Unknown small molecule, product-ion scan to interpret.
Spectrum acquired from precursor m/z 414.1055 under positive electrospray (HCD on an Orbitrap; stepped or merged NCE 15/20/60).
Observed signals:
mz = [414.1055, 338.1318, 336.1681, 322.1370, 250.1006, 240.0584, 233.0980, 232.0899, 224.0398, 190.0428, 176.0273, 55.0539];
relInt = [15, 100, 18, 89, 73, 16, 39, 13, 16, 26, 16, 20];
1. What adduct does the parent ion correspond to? [M+H]+
2. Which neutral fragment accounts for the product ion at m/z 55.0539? C15H13N5O2S2
3. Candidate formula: C19H19N5O2S2
4. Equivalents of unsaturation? 13
5. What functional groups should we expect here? aniline nitrogen, benzene ring, thiophene, pyrimidine
6. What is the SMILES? O=S(=O)(c1ccccc1)c1nnn2c1nc(N1CCCCCC1)c1sccc12
